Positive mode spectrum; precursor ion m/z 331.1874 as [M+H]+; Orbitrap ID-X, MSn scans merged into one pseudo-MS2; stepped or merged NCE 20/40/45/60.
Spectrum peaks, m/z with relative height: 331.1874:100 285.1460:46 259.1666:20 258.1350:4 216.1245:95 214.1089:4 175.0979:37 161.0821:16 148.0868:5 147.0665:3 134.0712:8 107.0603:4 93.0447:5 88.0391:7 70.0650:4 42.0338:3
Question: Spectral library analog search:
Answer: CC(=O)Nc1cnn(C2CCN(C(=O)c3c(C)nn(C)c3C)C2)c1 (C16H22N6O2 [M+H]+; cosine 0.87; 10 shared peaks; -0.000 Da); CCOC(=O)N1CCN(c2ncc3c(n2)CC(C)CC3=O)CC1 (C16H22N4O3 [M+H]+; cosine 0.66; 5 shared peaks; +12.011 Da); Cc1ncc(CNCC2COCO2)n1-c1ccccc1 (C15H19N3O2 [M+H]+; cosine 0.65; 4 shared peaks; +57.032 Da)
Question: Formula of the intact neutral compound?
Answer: C16H22N6O2
Question: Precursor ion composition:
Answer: C16H23N6O2+
Question: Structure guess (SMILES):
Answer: CCOC(=O)N1CCN(c2nccnc2-n2nc(C)cc2C)CC1
